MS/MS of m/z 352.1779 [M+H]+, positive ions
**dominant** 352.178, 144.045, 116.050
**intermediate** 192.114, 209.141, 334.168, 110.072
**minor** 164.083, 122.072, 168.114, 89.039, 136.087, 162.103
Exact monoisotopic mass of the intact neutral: 351.1695. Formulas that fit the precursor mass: C16H30FNO2S2 (+1.2 ppm), C19H21N5O2 (+3.1 ppm), C13H23F2N5O4 (-3.4 ppm), C16H31ClNO3P (-6.8 ppm), C17H31Cl2NO2 (-7.3 ppm); 38 CHNOPSFCl formulas within 10 ppm. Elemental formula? C19H21N5O2. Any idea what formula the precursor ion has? C19H22N5O2+. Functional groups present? amide, benzene ring, indole, pyrimidine. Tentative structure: Cc1nccc(NC2COCCC2NC(=O)c2ccc3cc[nH]c3c2)n1. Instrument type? Bruker timsTOF Pro 2. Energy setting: stepped 20/40/60 eV. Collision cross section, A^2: 192.6.
